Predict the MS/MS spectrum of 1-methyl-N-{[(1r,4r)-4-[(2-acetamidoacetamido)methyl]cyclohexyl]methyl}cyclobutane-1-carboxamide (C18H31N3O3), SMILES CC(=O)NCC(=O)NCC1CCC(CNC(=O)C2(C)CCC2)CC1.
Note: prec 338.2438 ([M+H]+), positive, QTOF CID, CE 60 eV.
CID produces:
strong (>30%): 69.0699 [C5H9+] 109.1012 [C8H13+] 67.0543 [C5H7+]
medium (5-30%): 81.0698 [C6H9+] 97.0644 [C6H9O+] 126.1278 [C8H16N+] 96.0811 [C6H10N+] 79.0542 [C6H7+]
